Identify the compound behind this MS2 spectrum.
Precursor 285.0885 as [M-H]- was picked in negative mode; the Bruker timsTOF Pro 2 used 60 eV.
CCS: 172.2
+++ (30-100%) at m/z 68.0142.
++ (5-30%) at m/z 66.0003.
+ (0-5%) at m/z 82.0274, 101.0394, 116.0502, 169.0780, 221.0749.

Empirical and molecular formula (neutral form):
C15H14N2O4
Compound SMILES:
C(C(=O)N1CCc2ccc(C(=O)O)cc2C1)c1ccon1
